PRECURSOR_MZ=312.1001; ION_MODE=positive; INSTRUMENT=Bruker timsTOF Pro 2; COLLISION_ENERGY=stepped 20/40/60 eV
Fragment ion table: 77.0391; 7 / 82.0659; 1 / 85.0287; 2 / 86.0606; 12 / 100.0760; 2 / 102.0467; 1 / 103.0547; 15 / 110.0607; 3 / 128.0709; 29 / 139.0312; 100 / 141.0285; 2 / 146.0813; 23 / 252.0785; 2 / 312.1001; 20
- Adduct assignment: [M+H]+
- Chemical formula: C15H18ClNO4
- Molecular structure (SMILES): Cc1cccc(Cl)c1CC(=O)N1CCOC(CC(=O)O)C1
- Name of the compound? 2-{4-[2-(2-chloro-6-methylphenyl)acetyl]morpholin-2-yl}acetic acid
